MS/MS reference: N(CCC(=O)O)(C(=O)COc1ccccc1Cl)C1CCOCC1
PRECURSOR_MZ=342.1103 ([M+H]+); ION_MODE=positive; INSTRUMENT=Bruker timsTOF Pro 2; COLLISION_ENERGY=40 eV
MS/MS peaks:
67.054 -> 9 (C5H7+);
77.038 -> 11 (C6H5+);
83.049 -> 12 (C5H7O+);
85.065 -> 10 (C5H9O+);
112.040 -> 37 (C5H6NO2+);
113.015 -> 16 (C6H6Cl+);
141.010 -> 100 (C7H6ClO+);
170.036 -> 13 (C8H9ClNO+);
186.032 -> 25 (C8H9ClNO2+);
198.032 -> 28 (C9H9ClNO2+)
Collision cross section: 176.7
